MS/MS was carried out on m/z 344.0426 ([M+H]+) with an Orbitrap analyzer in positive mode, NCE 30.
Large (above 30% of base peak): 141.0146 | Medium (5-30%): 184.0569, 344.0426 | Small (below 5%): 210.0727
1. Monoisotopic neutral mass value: 343.0358
2. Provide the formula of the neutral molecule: C14H12ClF2N3OS
3. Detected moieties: amide, benzene ring, piperazine, thiazole, aryl fluoride, aryl chloride
4. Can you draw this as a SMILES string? O=C(c1c(F)cccc1F)N1CCN(c2ncc(Cl)s2)CC1
